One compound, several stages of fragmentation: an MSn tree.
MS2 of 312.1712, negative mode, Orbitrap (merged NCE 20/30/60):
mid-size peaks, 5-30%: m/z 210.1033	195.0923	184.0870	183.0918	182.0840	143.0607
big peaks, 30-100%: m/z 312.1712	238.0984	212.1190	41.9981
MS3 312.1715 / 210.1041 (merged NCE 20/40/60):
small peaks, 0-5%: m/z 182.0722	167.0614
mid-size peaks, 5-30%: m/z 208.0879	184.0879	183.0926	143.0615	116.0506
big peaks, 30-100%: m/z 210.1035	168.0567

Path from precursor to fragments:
C18H22N3O2-, minus C5H10O2 gives C13H12N3-
- Give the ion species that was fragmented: [M-H]-
- MolecularFormula: C18H23N3O2
- Structure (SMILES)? CC(C)(C)OC(=O)N1CCCC1c1ncc(-c2ccccc2)[nH]1
